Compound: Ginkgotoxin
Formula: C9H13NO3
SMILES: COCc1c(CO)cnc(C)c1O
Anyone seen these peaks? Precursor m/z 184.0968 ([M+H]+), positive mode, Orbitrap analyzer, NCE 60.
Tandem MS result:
134.0605 (999, C8H8NO+), 79.0543 (161), 106.0654 (124, C7H8N+), 95.0493 (98), 81.0574 (87, C5H7N+), 124.0760 (84, C7H10NO+), 96.0810 (51, C6H10N+), 80.0496 (42, C5H6N+), 94.0653 (38, C6H8N+), 77.0387 (34), 65.0386 (34), 152.0712 (33, C8H10NO2+), 123.0682 (32, C7H9NO+), 53.0387 (24)
